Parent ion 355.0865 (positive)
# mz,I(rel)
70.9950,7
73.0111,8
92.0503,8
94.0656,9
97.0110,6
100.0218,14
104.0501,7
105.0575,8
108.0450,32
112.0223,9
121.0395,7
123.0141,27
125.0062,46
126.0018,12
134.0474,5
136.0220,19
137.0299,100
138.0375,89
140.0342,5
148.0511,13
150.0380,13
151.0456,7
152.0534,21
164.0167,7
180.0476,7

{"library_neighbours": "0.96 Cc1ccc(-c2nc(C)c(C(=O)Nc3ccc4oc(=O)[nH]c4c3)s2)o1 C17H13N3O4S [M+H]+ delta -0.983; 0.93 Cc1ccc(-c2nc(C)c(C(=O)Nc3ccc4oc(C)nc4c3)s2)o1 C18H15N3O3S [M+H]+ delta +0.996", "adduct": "[M+H]+", "candidate_formulas": "C17H14N4O3S (+1.6 ppm), C20H10F4N2 (+3.4 ppm), C13H20Cl2F4O2 (+4.4 ppm); 130 CHNOPSFCl formulas within 10 ppm", "formula": "C17H14N4O3S", "smiles": "Cc1ccc(-c2nc(C)c(C(=O)Nc3ccc4[nH]c(=O)[nH]c4c3)s2)o1", "instrument": "Bruker timsTOF Pro 2", "collision_energy": "60 eV", "ccs": "187.3"}
